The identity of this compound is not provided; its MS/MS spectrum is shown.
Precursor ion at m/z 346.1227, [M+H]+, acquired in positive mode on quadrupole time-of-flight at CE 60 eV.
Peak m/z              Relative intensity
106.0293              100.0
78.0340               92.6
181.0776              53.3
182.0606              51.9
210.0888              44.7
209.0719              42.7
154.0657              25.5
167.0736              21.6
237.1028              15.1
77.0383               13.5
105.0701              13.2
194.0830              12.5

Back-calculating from [M+H]+, 346.1227 - 1.0073 yields a neutral mass of 345.1154 Da.
Of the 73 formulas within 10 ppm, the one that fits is C17H19N3O3S (+2.1 ppm, RDBE 10).
Assign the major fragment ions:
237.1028 C15H13N2O+, loss of C2H7NO2S
209.0719 C13H9N2O+, loss of C4H11NO2S
181.0776 C12H9N2+, loss of C5H11NO3S
106.0293 C6H4NO+, loss of C11H16N2O2S
78.0340 C5H4N+, loss of C12H16N2O3S
Possible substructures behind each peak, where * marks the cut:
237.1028 *c1ccc2c(c1)N(C(=O)c1cccnc1)CCC2
106.0293 *C(=O)c1cccnc1
78.0340 *c1cccnc1
Note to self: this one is c1cncc(C(=O)N2CCCc3ccc(S(=O)(=O)N(C)C)cc32)c1, C17H19N3O3S.
